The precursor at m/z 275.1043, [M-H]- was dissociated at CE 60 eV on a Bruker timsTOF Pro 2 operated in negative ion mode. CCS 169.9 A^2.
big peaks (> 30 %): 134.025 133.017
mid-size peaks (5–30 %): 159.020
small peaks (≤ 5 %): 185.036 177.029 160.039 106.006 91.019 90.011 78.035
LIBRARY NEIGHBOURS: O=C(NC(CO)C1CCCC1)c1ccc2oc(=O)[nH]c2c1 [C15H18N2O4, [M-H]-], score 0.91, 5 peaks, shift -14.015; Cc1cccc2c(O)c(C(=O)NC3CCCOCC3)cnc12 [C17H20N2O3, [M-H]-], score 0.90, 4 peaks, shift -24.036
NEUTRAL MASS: 276.1110
CANDIDATE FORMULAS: C14H22ClFS (+0.4 ppm), C14H16N2O4 (+2.1 ppm), C11H17FN2O5 (-2.1 ppm), C9H16F4N2O3 (+6.8 ppm), C12H13FN6O (-6.9 ppm); 24 CHNOPSFCl formulas within 10 ppm
FORMULA: C14H16N2O4
FRAGMENTS: 159.020 C8H3N2O2-; 134.025 C7H4NO2-; 133.017 C7H3NO2-
RDBE: 8
SMILES: CC1(C)OCCC1NC(=O)c1ccc2oc(=O)[nH]c2c1
